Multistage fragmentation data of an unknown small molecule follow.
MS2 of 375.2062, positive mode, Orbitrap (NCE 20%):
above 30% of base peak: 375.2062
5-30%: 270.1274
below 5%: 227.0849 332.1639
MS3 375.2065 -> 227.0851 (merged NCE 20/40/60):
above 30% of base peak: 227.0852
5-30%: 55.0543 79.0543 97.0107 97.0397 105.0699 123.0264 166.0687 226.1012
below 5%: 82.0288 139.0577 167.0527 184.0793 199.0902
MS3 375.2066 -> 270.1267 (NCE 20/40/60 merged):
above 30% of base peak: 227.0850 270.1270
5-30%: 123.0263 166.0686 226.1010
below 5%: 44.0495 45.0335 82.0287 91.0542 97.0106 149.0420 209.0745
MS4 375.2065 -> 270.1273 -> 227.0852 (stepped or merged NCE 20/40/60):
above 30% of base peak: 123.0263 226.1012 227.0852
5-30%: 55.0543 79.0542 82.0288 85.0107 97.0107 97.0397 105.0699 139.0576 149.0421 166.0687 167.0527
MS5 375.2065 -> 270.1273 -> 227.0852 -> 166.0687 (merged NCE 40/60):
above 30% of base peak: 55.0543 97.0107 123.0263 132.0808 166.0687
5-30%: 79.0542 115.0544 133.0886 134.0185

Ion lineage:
C16H31N4O4S+ -(C6H16N2O2)-> C10H15N2O2S+
C16H31N4O4S+ -(C4H11NO2)-> C12H20N3O2S+ -(C2H5N)-> C10H15N2O2S+ -(CH3NO2)-> C9H12NS+
Adduct: [M+H]+
Formula: C16H30N4O4S
Smiles: NCCOCCOCCNC(=O)CCCCC1SCC2NC(=O)NC21
